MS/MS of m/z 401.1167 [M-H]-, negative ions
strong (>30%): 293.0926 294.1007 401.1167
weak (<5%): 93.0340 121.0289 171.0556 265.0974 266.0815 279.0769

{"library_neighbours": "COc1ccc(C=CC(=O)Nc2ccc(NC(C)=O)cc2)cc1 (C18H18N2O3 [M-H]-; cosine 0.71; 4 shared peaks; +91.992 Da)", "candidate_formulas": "C9H22ClF3N6O6 (-0.4 ppm), C15H29Cl2N2O4P (-0.6 ppm), C20H25ClF2O2S (+2.0 ppm), C20H22N2O5S (-2.4 ppm), C20H19FN2O6 (+3.1 ppm); 90 CHNOPSFCl formulas within 5 ppm", "formula": "C20H22N2O5S", "fragments": "294.1007 C17H14N2O3-, 293.0926 C17H13N2O3-, 171.0556 C10H7N2O-", "groups": "amide; aniline nitrogen; sulfonamide; benzene ring", "smiles": "O=S(=O)(CCC)N1CCCc2ccc(NC(=O)c3ccc4c(c3)OCO4)cc21", "instrument": "Orbitrap ID-X", "collision_energy": "NCE 20/45/60 merged"}
